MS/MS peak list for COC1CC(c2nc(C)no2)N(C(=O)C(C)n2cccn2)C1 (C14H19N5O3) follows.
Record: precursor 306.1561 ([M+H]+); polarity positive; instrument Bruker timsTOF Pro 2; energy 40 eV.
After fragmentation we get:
**abundant (over 30%)** 95.061
**less abundant (5 to 30%)** 68.050	94.065	100.076	126.092
**low abundance (up to 5%)** 69.045	83.061
Ion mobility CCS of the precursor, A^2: 166.9
